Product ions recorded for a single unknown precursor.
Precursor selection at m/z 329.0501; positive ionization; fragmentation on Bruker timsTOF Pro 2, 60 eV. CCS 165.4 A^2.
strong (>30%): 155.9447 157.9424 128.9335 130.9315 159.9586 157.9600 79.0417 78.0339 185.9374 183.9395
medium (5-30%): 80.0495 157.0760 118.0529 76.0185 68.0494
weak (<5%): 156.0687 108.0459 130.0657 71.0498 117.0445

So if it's [M+H]+, the molecule itself is 329.0501 - 1.0073 = 328.0428 Da.
Allowing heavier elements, C13H17BrN2O3 fits at +1.7 ppm (RDBE 6).
Annotated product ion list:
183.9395 C6H3BrNO+, loss of C7H15NO2
157.9600 C5H5BrN+, loss of C8H13NO3
157.0760 C10H9N2+, loss of C3H9BrO3
155.9447 C5H3BrN+, loss of C8H15NO3
80.0495 C5H6N+, loss of C8H12BrNO3
79.0417 C5H5N+, loss of C8H13BrNO3
78.0339 C5H4N+, loss of C8H14BrNO3
Annotated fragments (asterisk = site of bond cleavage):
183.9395 *C(=O)c1ccncc1Br
157.9600 *c1ccncc1Br
155.9447 *c1ccncc1Br
80.0495 *c1ccncc1*
Identified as COCC1CC(OC)CN1C(=O)c1ccncc1Br (molecular formula C13H17BrN2O3).
